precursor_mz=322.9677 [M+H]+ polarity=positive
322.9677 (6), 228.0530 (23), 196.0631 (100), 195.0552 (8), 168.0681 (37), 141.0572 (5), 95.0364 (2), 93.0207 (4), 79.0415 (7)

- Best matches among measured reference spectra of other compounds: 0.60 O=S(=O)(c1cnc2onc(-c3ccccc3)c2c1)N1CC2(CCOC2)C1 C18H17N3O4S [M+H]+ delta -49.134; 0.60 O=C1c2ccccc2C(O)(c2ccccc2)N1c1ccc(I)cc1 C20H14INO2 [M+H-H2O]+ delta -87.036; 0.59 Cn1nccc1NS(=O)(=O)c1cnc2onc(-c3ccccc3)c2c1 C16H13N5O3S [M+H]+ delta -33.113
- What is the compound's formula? C12H7IN2O
- Fragment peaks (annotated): 196.0631 C12H8N2O+, 195.0552 C12H7N2O+, 168.0681 C11H8N2+
- In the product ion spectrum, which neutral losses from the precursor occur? I (an iodine radical) to 196.0631, HI (hydrogen iodide) to 195.0552
- Detected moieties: benzene ring; pyridine
- Structure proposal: Ic1ccc(-c2nc3ncccc3o2)cc1
- Any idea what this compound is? 2-(4-iodophenyl)[1,3]oxazolo[4,5-b]pyridine
- Instrument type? Orbitrap ID-X
- Energy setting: NCE 60
